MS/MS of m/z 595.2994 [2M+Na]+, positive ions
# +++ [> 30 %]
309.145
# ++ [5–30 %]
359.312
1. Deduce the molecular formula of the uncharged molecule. C14H18N6O
2. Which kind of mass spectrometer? Bruker timsTOF Pro 2
3. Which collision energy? 40 eV
4. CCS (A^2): 287.1
